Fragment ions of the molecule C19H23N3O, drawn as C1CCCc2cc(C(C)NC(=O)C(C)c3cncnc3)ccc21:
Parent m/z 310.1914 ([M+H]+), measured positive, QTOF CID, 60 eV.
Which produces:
S (> 30 %) at m/z 91.0548 [C7H7+],115.0546 [C9H7+],117.0702 [C9H9+].
M (5–30 %) at m/z 107.0608 [C6H7N2+],108.0682 [C6H8N2+],129.0703 [C10H9+],130.0778 [C10H10+],131.0857 [C10H11+].
